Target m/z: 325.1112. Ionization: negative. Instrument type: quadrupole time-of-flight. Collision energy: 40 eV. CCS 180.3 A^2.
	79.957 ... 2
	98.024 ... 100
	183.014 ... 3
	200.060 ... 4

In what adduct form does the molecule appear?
[M-H]-
Which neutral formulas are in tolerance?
C17H15FN4O2 (+1.8 ppm), C15H20FN2O3P (-3.3 ppm), C16H20ClFN2O2 (-3.9 ppm), C10H12F2N10O (+6.5 ppm), C15H25Cl2FO2 (-9.5 ppm); 55 CHNOPSFCl formulas within 10 ppm
Formula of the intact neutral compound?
C17H15FN4O2
Assign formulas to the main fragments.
98.024 C4H4NO2-
What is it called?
4-{[2-(2,5-dioxopyrrolidin-1-yl)ethyl]amino}-6-fluoro-8-methylquinoline-3-carbonitrile
Candidate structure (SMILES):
C1(=O)CCC(=O)N1CCNc1c(C#N)cnc2c(C)cc(F)cc12
